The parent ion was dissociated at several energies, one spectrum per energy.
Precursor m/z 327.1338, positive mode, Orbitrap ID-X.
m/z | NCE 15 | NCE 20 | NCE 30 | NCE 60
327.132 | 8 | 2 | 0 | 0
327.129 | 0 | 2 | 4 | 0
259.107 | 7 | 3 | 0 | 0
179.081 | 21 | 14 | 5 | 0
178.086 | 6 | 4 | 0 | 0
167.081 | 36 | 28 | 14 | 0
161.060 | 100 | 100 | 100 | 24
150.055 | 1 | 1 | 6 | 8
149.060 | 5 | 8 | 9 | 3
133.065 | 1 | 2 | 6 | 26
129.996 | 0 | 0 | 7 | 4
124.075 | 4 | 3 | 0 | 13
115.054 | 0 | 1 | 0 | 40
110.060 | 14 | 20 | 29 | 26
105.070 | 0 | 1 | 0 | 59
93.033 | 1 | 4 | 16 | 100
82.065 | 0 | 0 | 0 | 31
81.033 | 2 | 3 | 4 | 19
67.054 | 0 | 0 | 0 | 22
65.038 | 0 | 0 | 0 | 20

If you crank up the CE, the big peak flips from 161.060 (C10H9O2+) to 93.033 (C6H5O+).
Question: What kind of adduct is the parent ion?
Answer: [M+H]+
Question: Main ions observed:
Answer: 179.081 C9H11N2O2+; 167.081 C8H11N2O2+; 161.060 C10H9O2+; 133.065 C9H9O+; 124.075 C7H10NO+; 115.054 C9H7+; 110.060 C6H8NO+; 105.070 C8H9+
Question: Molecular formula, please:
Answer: C18H18N2O4
Question: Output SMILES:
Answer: COc1cccc(NC(=O)NCC(c2ccco2)c2ccco2)c1
